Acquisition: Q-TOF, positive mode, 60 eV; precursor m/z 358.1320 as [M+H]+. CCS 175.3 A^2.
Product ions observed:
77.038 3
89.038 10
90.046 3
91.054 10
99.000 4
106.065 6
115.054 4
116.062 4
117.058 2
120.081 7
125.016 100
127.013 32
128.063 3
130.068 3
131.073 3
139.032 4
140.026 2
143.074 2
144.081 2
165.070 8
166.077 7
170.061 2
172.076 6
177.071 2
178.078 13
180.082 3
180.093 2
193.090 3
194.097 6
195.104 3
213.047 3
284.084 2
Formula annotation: C19H20ClN3O2. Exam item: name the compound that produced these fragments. N-[3-(aminomethyl)phenyl]-1-[(2-chlorophenyl)methyl]-5-oxopyrrolidine-3-carboxamide. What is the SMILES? NCc1cccc(NC(=O)C2CC(=O)N(Cc3ccccc3Cl)C2)c1.
